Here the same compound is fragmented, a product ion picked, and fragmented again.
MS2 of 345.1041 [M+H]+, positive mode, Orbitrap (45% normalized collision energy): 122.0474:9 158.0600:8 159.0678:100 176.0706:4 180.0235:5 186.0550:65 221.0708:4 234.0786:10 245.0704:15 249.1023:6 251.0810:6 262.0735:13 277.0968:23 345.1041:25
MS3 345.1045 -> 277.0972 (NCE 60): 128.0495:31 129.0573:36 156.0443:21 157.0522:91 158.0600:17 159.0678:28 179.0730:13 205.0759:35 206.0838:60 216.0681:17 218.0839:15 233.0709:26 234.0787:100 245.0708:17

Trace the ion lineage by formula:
C18H15F2N2O3+ -(CH2F2O)-> C17H13N2O2+
Composition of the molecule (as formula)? C18H14F2N2O3. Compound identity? N-[3-(difluoromethoxy)phenyl]-6-methoxyquinoline-4-carboxamide. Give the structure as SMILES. FC(F)Oc1cccc(NC(=O)c2ccnc3ccc(OC)cc23)c1.
